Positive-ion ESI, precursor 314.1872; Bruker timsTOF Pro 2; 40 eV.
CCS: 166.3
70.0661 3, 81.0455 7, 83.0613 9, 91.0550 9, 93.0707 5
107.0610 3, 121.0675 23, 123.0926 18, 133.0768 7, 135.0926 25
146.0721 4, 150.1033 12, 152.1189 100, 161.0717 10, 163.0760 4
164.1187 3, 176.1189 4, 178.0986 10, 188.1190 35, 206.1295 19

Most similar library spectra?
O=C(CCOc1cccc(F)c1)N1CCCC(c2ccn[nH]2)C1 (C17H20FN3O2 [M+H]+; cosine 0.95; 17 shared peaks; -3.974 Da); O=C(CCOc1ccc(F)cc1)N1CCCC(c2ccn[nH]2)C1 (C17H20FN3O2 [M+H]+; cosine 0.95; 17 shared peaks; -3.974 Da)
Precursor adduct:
[M+H]+
Formulas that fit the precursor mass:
C18H23N3O2 (+2.9 ppm), C13H29FNO4P (-6.1 ppm), C15H24F5N (-9.5 ppm); 26 CHNOPSFCl formulas within 10 ppm
Based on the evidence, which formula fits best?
C18H23N3O2
Enter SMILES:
Cc1ccc(OCCC(=O)N2CCCC(c3ccn[nH]3)C2)cc1
